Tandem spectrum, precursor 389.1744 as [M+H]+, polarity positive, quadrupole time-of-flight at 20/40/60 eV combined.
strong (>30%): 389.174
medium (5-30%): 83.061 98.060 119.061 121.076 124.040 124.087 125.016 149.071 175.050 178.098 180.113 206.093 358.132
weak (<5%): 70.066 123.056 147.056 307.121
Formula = C20H25ClN4O2
Smiles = CN1C(=O)CC(C(=O)NCC(C)(C)c2cccc(Cl)c2)C1c1nccn1C
